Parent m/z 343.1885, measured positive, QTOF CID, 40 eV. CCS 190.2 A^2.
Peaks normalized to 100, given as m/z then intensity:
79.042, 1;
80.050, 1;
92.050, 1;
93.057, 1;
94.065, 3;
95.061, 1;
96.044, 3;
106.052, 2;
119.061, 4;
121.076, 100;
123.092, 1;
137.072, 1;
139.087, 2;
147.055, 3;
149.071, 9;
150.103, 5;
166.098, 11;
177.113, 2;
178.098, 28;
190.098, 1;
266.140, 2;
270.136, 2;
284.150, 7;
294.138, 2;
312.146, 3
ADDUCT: [M+H]+
NEUTRAL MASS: 342.1804
PRECURSOR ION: C17H23N6O2+
FRAGMENTS: 178.098 C9H12N3O+; 166.098 C8H12N3O+; 121.076 C7H9N2+
FORMULA: C17H22N6O2
SMILES: CN(C)c1ccnc(C(=O)NC2CC(=O)N(C)C2c2ccnn2C)c1
NAME: 4-(dimethylamino)-N-[(2R,3R)-1-methyl-2-(1-methyl-1H-pyrazol-5-yl)-5-oxopyrrolidin-3-yl]pyridine-2-carboxamide
